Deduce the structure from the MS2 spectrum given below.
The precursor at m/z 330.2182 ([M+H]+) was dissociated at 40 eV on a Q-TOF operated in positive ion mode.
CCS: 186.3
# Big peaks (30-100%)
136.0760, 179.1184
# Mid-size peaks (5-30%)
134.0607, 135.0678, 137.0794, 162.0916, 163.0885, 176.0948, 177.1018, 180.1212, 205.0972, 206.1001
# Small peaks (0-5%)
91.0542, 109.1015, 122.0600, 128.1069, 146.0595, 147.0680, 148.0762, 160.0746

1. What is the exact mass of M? 329.2103
2. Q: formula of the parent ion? C19H28N3O2+
3. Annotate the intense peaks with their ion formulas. 205.0972 C11H13N2O2+, 179.1184 C10H15N2O+, 136.0760 C8H10NO+
4. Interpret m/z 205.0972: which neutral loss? C8H15N
5. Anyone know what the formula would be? C19H27N3O2
6. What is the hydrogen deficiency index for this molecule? 8
7. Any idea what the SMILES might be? C1CC1C1(CNC(=O)N2CCN(c3cccc(O)c3)CC2)CCC1
